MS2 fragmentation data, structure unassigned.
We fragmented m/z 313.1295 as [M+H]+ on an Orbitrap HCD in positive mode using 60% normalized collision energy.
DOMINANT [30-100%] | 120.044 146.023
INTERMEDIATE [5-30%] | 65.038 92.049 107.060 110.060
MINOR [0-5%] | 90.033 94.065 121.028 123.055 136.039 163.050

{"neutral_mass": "312.1222", "precursor_ion": "C16H17N4O3+", "fragments": "163.050 C8H7N2O2+; 146.023 C8H4NO2+; 120.044 C7H6NO+; 107.060 C6H7N2+; 92.049 C6H6N+; 90.033 C6H4N+", "formula": "C16H16N4O3", "rdbe": "11", "groups": "amide, urea, benzene ring", "smiles": "CC(=O)Nc1ccc(NC(=O)c2ccc(NC(N)=O)cc2)cc1"}
